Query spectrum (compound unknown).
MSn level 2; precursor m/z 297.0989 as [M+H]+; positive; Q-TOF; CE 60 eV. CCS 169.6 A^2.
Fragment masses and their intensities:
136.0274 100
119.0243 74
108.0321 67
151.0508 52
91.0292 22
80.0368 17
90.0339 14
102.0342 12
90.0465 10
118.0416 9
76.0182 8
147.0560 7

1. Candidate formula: C15H12N4O3
2. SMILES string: COc1ccc(NC(=O)c2n[nH]c(=O)c3ccccc23)cn1
